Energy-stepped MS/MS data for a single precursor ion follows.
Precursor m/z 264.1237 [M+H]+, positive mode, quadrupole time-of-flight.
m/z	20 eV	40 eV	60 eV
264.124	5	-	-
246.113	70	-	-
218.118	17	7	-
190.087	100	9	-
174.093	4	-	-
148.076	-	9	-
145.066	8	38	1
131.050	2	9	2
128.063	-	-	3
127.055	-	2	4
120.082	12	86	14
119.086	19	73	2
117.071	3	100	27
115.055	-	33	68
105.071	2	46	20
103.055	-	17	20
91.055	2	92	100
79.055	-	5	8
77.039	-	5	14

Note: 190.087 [C11H12NO2+] is the top peak at low CE, replaced by 91.055 [C7H7+] once the energy is high.
Give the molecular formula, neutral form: C14H17NO4. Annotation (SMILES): CC1(c2ccccc2)CC(=O)N(CC(O)CO)C1=O.
